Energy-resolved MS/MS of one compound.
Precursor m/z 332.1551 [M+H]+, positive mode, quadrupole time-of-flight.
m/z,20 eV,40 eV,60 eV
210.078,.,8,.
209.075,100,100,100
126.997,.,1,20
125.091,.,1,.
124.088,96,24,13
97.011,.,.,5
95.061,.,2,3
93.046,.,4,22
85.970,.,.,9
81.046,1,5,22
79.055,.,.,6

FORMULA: C16H21N5OS
SMILES: CN(Cc1cnccn1)C(=O)Nc1ncc(C2CCCCC2)s1
